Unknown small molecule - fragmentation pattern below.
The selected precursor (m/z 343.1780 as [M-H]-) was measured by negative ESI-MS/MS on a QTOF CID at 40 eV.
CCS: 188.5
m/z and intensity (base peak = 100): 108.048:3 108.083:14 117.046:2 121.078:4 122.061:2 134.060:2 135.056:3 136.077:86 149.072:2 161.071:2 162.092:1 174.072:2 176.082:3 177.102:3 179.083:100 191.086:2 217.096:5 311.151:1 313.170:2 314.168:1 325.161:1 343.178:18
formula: C18H24N4O3
smiles: Cn1cc(C2CN(C(=O)c3cc(O)nc(C(C)C)c3)CC2CO)cn1
